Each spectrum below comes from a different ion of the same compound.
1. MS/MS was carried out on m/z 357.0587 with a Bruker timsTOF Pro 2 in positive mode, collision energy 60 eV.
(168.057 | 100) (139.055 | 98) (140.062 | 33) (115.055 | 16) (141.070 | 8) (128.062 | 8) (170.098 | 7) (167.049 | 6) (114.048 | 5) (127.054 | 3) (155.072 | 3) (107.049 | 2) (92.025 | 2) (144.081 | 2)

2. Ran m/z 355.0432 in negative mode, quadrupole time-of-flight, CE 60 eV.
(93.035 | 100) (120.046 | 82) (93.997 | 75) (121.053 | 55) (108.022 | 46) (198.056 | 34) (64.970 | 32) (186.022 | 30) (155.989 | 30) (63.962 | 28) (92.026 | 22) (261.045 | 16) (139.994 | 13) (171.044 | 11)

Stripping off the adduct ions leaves 356.0514 from 357.0587 as [M+H]+; 356.0505 from 355.0432 as [M-H]-.
Top-ranked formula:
C14H16N2O5S2
Peak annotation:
from the [M+H]+ precursor, 168.057 C12H8O+; 167.049 C12H7O+; 141.070 C11H9+; 140.062 C11H8+; 139.055 C11H7+
Annotation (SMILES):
CNS(=O)(=O)c1ccc(Oc2ccc(S(=O)(=O)NC)cc2)cc1
